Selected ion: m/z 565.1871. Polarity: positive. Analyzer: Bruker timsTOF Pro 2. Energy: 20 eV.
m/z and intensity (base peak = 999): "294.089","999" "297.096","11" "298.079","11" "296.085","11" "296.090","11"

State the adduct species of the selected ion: [2M+Na]+
Monoisotopic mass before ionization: 271.0991
Empirical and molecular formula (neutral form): C11H17N3O3S
